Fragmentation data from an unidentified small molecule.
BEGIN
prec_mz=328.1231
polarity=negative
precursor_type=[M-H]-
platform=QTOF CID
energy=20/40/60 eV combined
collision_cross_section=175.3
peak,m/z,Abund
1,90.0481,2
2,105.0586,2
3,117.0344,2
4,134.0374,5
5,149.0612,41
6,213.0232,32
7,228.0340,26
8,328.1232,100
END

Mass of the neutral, [M-H]- basis: 328.1231 + 1.0073 = 329.1304 Da
Of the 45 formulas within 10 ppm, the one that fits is C15H23NO5S (+2.1 ppm, RDBE 5).
Reading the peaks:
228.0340 C9H10NO4S-, loss of C6H12O
213.0232 C9H9O4S-, loss of C6H13NO
149.0612 C9H9O2-, loss of C6H13NO3S
134.0374 C8H6O2-, loss of C7H16NO3S
Fragment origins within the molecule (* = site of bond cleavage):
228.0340 *NS(=O)(=O)c1cccc(C(=O)OC)c1C
213.0232 *S(=O)(=O)c1cccc(C(=O)OC)c1C
149.0612 *c1cccc(C(=O)OC)c1C
Thus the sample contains methyl 3-[(3-hydroxy-2,3-dimethylbutan-2-yl)sulfamoyl]-2-methylbenzoate (C15H23NO5S), drawn as C(C)(C)(O)C(C)(C)NS(=O)(=O)c1cccc(C(=O)OC)c1C.
